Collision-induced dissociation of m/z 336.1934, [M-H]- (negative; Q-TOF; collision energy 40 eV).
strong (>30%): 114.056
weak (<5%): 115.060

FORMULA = C17H27N3O4
PRECURSOR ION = C17H26N3O4-
GROUPS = carboxylic acid, amide, urea, pyrrolidine
SMILES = C1C(NC(=O)N2CCC(C(=O)O)C2)CCN1C(=O)C1CCCCC1
